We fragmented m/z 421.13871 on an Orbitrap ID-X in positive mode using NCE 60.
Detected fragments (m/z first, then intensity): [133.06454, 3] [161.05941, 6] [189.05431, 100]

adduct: [M+H]+
formula: C23H20N2O6
precursor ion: C23H21N2O6+
fragments: 189.05431 C11H9O3+, 161.05941 C10H9O2+
rdbe: 15
class: Organic acids and derivatives > Carboxylic acids and derivatives
groups: carboxylic acid; amide; phenol; benzene ring; indole
smiles: Oc1ccc2c(C)c(CC(=O)NC(Cc3c[nH]c4ccccc34)C(=O)O)c(=O)oc2c1
name: EiM07-20340
